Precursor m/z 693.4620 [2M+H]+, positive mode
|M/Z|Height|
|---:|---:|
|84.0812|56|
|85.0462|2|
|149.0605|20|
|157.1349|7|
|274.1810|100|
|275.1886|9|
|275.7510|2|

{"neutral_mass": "346.2256", "formula": "C20H30N2O3", "fragments": "274.1810 C17H24NO2+; 157.1349 C8H17N2O+; 149.0605 C9H9O2+; 84.0812 C5H10N+", "smiles": "CCNC(=O)C1(NC(=O)CCOc2ccc(C(C)C)cc2)CCCC1", "instrument": "Bruker timsTOF Pro 2", "collision_energy": "60 eV", "ccs": "266.5"}
